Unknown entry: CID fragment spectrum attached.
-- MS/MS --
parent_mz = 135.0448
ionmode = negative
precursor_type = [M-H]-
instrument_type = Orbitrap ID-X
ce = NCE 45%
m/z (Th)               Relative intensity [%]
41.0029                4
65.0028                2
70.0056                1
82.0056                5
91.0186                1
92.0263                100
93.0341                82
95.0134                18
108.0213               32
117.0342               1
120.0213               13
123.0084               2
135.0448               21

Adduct [M-H]- -> M = 135.0448 + 1.0073 = 136.0521 Da
2 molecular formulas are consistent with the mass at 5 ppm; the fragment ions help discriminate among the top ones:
C8H8O2 -2.6 ppm, 99%
C3H9ClN4 +3.7 ppm, 70%
Peak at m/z 41.0029: consistent with C2HO- from C8H8O2, impossible for C3H9ClN4.
Taking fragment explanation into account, C8H8O2 ranks highest (-2.6 ppm; RDBE 5).
Consistent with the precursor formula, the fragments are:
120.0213 C7H4O2-, loss of a methyl radical (CH3)
93.0341 C6H5O-, loss of C2H2O
92.0263 C6H4O-, loss of C2H3O
41.0029 C2HO-, loss of C6H6O
What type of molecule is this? Organooxygen compounds / Carbonyl compounds
Identification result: 4'-Hydroxyacetophenone (C8H8O2) with SMILES CC(=O)c1ccc(O)cc1.
